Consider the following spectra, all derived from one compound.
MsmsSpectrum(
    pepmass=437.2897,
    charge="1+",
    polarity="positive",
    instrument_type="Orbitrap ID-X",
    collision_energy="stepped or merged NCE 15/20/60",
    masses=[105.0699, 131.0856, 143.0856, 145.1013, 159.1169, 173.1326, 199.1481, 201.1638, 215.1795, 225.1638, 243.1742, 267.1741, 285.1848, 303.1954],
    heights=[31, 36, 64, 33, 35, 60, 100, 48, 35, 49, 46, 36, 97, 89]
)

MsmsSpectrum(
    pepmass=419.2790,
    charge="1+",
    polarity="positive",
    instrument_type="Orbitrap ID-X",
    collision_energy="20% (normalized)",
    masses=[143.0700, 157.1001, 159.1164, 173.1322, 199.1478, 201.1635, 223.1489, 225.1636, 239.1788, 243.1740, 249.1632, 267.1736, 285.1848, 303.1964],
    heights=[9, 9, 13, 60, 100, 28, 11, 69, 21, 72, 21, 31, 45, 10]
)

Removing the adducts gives 436.2824 from 437.2897 as [M+H]+; 436.2823 from 419.2790 as [M+H-H2O]+.
- Predicted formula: C25H40O6
- Annotated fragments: from the [M+H]+ precursor, 303.1954 C19H27O3+, 285.1848 C19H25O2+, 199.1481 C15H19+, 173.1326 C13H17+, 143.0856 C11H11+
- Compound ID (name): Simvastatin acid
- What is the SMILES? CCC(C)(C)C(=O)OC1CC(C)C=C2C=CC(C)C(CCC(O)CC(O)CC(=O)O)C21
